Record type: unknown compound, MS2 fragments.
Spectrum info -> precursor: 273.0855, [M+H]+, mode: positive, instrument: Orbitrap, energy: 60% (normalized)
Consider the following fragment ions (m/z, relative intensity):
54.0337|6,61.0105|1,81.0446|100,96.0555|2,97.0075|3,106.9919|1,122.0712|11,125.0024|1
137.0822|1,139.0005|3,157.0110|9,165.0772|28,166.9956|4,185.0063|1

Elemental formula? C9H13ClN6O2. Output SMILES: Cc1ncc(CNC(=O)N(CCCl)N=O)c(N)n1. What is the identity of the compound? Nimustine.
